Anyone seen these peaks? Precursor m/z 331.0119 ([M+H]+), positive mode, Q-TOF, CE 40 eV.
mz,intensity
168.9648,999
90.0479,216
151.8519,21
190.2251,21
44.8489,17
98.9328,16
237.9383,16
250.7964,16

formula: C12H15BrN2O2S
fragments: 168.9648 C7H6Br+, 90.0479 C7H6+
smiles: CCC(CC#N)NS(=O)(=O)c1cccc(C)c1Br
